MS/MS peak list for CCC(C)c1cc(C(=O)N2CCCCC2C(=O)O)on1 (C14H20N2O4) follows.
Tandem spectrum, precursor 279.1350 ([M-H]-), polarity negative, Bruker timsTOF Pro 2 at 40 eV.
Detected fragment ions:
96.010(5.7%)
108.044(6.7%)
110.061(5.3%)
124.076(9.0%)
134.062(5.8%)
150.056(3.7%)
152.071(100.0%)
177.066(8.3%)
CCS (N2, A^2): 170.4
